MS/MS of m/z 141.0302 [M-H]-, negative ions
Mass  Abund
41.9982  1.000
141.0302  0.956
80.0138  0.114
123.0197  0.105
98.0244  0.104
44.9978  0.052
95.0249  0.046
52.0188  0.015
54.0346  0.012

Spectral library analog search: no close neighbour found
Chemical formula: C5H6N2O3
Give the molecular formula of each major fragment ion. 123.0197 C5H3N2O2-, 95.0249 C4H3N2O-, 41.9982 CNO-
Output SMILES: O=c1[nH]cc(CO)c(=O)[nH]1
Compound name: 5-Hydroxymethyluracil
Instrument: Orbitrap ID-X, MSn scans merged into one pseudo-MS2
Energy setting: stepped or merged NCE 20/30/40/60
